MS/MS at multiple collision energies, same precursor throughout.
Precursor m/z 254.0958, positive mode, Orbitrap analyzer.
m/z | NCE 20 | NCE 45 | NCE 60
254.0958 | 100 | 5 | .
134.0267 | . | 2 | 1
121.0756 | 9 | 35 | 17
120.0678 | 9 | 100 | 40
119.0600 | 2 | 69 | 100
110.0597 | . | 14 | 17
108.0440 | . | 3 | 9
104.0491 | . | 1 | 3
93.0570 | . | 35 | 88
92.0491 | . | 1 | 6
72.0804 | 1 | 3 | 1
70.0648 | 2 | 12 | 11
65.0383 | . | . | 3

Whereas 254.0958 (C11H16N3O2S+) is the most intense fragment under gentle conditions, 119.0600 (C7H7N2+) prevails under harsh ones.
Adduct	[M+H]+
Fragments	121.0756 C7H9N2+, 120.0678 C7H8N2+, 119.0600 C7H7N2+, 93.0570 C6H7N+, 70.0648 C4H8N+
Formula	C11H15N3O2S
Smiles	O=S(=O)(N1CCCC1)N1CCc2cccnc21
Name	1-{1H,2H,3H-pyrrolo[2,3-b]pyridine-1-sulfonyl}pyrrolidine
